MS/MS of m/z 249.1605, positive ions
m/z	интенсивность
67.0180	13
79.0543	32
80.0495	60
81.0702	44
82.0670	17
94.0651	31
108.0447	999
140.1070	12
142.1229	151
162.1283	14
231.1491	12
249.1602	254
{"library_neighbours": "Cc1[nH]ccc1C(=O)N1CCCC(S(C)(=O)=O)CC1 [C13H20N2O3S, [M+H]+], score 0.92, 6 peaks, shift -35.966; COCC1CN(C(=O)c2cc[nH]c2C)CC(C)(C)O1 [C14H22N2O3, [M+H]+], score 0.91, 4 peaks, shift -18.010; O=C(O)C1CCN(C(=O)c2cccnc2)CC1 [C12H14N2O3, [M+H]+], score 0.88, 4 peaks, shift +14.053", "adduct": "[M+H]+", "neutral_mass": "248.1525", "formula": "C14H20N2O2", "fragments": "142.1229 C8H16NO+, 108.0447 C6H6NO+, 80.0495 C5H6N+", "smiles": "Cc1[nH]ccc1C(=O)N1CCOC2(CCCC2)C1", "instrument": "Bruker timsTOF Pro 2", "collision_energy": "stepped 20/40/60 eV", "ccs": "156.3"}
